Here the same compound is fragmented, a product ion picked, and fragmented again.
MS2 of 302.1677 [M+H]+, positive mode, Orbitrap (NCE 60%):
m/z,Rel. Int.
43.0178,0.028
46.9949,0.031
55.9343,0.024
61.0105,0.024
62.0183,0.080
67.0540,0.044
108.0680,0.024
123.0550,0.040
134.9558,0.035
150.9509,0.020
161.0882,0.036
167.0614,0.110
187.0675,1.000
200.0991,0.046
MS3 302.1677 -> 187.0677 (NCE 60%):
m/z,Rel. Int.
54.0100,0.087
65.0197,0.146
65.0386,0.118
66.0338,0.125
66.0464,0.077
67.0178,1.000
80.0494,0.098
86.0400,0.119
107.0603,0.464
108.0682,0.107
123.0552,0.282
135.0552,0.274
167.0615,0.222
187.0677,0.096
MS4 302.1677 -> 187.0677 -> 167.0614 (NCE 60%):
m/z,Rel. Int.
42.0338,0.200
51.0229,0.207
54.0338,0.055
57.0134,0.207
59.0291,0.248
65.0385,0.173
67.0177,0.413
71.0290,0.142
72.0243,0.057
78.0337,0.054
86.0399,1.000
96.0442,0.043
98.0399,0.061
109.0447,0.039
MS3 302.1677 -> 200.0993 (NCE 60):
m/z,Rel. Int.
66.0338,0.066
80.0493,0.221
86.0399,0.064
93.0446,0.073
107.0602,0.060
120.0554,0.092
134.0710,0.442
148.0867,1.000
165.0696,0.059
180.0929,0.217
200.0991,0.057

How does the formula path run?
C14H22F2N3O2+ -(C6H13NO)-> C8H9F2N2O+ -(FH)-> C8H8FN2O+
C14H22F2N3O2+ -(C5H10O2)-> C9H12F2N3+
1. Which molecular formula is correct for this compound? C14H21F2N3O2
2. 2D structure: Cc1nn(CC(F)F)c(C)c1C(=O)N(C)C1CCCOC1
